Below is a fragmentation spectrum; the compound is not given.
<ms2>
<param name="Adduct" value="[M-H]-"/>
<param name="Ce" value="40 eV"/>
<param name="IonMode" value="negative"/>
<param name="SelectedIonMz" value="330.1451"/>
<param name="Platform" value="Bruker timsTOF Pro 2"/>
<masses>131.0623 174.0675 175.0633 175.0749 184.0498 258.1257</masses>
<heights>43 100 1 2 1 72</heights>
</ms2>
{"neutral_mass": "331.1532", "formula": "C17H21N3O4", "rdbe": "9", "smiles": "C1(CN(CCC(=O)O)C(=O)c2ccc3c(c2)ncn3C)CCCO1", "name": "3-[1-(1-methyl-1H-1,3-benzodiazol-5-yl)-N-[(oxolan-2-yl)methyl]formamido]propanoic acid"}
